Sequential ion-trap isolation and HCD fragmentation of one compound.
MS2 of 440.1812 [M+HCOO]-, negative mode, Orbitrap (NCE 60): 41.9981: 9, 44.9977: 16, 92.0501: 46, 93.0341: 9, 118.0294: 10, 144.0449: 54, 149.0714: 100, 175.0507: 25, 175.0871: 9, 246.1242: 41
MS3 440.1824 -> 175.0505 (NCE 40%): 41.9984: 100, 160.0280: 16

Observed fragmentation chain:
C23H26N3O6- -(C14H19NO4)-> C9H7N2O2-
{"formula": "C22H25N3O4", "smiles": "CCOc1ccccc1C(=O)N1CCCC1C(=O)Nc1cccc(C(=O)NC)c1"}
